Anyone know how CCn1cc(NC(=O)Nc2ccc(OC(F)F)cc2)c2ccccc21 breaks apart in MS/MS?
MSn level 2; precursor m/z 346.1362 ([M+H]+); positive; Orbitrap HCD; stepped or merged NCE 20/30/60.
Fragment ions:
160.0568 100 C7H8F2NO+
161.1072 98 C10H13N2+
346.1360 49 C18H18F2N3O2+
132.0680 45 C8H8N2+
133.0758 26 C8H9N2+
159.0916 22 C10H11N2+
106.0649 20
187.0866 15 C11H11N2O+
110.0598 13 C6H8NO+
131.0602 6 C8H7N2+
92.0492 5 C6H6N+
159.0553 4 C9H7N2O+
93.0570 4 C6H7N+
144.0807 3 C10H10N+
134.0963 2
